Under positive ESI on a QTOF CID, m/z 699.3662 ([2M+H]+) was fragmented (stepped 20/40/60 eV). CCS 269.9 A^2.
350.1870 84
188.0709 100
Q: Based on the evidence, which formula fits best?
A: C21H23N3O2
Q: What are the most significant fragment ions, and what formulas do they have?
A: 350.1870 C21H24N3O2+; 188.0709 C11H10NO2+
Q: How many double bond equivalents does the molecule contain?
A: 12
Q: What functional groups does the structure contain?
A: amide; lactam; benzene ring; pyridine; piperidine
Q: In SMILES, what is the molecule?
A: O=C(c1ccc(N2CCCC2=O)cc1)N1CCC(c2ccccn2)CC1
